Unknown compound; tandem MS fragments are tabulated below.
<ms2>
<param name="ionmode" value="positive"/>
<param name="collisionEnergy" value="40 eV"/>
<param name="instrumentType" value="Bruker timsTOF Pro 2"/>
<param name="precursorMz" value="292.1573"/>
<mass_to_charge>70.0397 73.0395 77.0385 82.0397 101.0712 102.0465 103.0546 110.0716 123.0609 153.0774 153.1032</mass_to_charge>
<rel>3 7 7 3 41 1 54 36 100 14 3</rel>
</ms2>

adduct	[M+H]+
neutral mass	291.1495
precursor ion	C14H19FN5O+
fragments	153.0774 C6H9N4O+; 123.0609 C8H8F+; 110.0716 C5H8N3+; 103.0546 C8H7+; 101.0712 C4H9N2O+
diagnostic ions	77.0385 = phenyl
formula	C14H18FN5O
rdbe	8
groups	urea, benzene ring, aryl fluoride
smiles	CC(NC(=O)NCCCn1cncn1)c1ccc(F)cc1
